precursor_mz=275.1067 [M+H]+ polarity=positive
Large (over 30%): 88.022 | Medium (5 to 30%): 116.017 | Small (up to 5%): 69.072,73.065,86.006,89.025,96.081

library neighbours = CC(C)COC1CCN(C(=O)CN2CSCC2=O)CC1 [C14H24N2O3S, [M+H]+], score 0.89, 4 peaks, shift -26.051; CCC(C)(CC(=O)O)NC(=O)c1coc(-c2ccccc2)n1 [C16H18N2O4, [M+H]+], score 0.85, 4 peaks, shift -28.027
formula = C11H18N2O4S
fragments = 116.017 C4H6NOS+; 88.022 C3H6NS+
smiles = CC(C)(CCC(=O)O)NC(=O)CN1CSCC1=O
name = 4-methyl-4-[2-(4-oxo-1,3-thiazolidin-3-yl)acetamido]pentanoic acid
instrument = Bruker timsTOF Pro 2
collision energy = 60 eV
ccs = 161.1
